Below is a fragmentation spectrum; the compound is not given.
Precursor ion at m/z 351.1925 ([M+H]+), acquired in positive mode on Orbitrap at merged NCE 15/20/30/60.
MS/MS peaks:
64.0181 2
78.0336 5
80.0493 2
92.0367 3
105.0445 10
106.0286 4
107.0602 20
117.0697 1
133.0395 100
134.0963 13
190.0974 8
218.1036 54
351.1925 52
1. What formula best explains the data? C19H22N6O
2. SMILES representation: CC(CNC(=O)c1cnc2c(c1)nnn2C)N1CCc2ccccc2C1
